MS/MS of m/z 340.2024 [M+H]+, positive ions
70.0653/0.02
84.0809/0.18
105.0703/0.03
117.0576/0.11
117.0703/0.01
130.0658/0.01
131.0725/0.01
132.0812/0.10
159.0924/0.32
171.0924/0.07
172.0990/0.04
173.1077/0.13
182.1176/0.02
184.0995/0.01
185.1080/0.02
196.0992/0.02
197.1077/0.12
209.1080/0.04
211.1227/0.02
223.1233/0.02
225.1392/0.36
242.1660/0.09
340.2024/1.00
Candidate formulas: C20H25N3O2 (+1.3 ppm), C12H30ClN7S (-6.1 ppm), C13H30N3O5P (+8.3 ppm), C18H24F3N3 (+8.5 ppm); 29 CHNOPSFCl formulas within 10 ppm. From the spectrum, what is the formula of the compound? C20H25N3O2. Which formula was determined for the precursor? C20H26N3O2+. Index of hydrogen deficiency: 10. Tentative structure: C1CC(C(=O)N2CCCCC2c2nc(-c3ccc(C)cc3)c[nH]2)CO1. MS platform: Bruker timsTOF Pro 2. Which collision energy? stepped 20/40/60 eV. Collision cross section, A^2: 185.4.
